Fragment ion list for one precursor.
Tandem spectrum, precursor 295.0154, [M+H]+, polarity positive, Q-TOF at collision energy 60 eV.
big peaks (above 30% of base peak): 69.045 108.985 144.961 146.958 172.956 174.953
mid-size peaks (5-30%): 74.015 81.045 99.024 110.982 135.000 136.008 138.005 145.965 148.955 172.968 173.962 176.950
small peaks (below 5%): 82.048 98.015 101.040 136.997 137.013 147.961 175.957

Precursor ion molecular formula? C12H9Cl2N4O+. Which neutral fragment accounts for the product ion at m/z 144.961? C6H6N4O. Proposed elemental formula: C12H8Cl2N4O. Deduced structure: Clc1ccc(-c2nnc(Cn3ccnc3)o2)c(Cl)c1.
